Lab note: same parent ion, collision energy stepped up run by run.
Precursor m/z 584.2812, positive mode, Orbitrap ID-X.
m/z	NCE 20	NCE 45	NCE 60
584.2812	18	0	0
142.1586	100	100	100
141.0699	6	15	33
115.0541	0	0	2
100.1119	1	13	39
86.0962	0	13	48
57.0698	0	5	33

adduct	[M+H]+
fragments	142.1586 C9H20N+, 141.0699 C11H9+, 100.1119 C6H14N+, 86.0962 C5H12N+, 57.0698 C4H9+
formula	C33H43Cl2N3O2
smiles	c1(Cl)ccc(C(CN2CCN(C(=O)CN(CC(C)C)CC(C)C)CC2)OCc2ccc3ccccc3c2)c(Cl)c1
